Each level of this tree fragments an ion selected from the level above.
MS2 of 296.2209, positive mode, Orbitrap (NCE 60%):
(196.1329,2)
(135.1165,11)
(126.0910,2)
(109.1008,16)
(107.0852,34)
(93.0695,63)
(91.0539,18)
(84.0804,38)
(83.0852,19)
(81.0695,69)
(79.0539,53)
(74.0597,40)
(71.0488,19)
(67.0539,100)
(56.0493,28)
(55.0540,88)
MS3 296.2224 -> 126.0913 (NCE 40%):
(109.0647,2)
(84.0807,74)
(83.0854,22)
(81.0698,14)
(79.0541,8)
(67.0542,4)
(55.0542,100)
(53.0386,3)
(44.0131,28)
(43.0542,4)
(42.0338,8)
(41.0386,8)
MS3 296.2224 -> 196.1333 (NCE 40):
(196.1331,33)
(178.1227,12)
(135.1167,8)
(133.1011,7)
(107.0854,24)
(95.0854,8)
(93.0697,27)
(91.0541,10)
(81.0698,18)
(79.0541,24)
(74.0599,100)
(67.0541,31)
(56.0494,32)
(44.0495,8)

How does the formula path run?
C17H30NO3+ -(C10H18O2)-> C7H12NO+
C17H30NO3+ -(C6H12O)-> C11H18NO2+
Question: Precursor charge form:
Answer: [M+H]+
Question: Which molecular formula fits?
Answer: C17H29NO3
Question: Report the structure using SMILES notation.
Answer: C1CC1C(C)(O)CC(=O)NC1CCOC2(CCCCC2)C1
